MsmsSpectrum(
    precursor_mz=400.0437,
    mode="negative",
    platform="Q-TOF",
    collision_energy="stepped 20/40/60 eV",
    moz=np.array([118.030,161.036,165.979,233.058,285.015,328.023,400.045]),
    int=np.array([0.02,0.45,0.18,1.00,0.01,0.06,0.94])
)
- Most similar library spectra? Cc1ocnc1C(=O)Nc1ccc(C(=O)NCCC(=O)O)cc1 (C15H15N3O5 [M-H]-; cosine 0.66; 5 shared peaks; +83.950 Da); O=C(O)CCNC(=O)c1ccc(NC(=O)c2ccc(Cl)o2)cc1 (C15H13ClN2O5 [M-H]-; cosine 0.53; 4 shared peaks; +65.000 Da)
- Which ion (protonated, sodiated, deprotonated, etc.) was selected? [M-H]-
- what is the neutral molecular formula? C18H15N3O4S2
- Assigned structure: O=C(O)CCNC(=O)c1ccc(NC(=O)c2cnc(-c3ccsc3)s2)cc1
- Name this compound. 3-({4-[2-(thiophen-3-yl)-1,3-thiazole-5-amido]phenyl}formamido)propanoic acid
